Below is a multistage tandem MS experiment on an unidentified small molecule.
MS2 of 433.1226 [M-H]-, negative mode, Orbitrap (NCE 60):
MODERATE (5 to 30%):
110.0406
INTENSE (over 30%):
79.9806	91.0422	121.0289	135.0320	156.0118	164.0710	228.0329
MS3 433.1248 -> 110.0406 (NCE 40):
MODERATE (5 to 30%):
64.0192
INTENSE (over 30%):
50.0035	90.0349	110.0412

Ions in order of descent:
C21H22FN2O5S- -(C15H17NO5S)-> C6H5FN-
Q: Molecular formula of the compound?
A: C21H23FN2O5S
Q: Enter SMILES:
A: c1(C(=O)OCC)cccc(S(=O)(=O)N2CCC(C(=O)Nc3ccc(F)cc3)CC2)c1
